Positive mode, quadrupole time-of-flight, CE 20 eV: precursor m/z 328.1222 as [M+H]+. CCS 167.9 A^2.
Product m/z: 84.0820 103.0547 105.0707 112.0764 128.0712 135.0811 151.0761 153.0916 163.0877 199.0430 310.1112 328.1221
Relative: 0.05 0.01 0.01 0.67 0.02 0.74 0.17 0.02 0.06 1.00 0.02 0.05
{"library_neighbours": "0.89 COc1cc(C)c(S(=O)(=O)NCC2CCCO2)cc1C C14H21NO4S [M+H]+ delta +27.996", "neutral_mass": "327.1140", "candidate_formulas": "C16H17N5OS (-1.4 ppm), C15H21NO5S (+2.7 ppm), C8H16ClF2N9O (+4.5 ppm), C13H15F6N3 (-6.4 ppm), C12H25NO5S2 (-7.6 ppm); 46 CHNOPSFCl formulas within 10 ppm", "formula": "C15H21NO5S", "groups": "carboxylic acid; methoxy; sulfonamide; benzene ring", "smiles": "COc1cc(C)c(S(=O)(=O)N(C)C2CC(C(=O)O)C2)c(C)c1"}
